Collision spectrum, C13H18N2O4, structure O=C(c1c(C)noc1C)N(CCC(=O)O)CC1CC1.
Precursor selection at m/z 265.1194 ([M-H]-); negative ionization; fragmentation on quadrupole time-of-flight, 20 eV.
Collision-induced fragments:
(96.045,16)  (136.079,2)  (193.098,100)
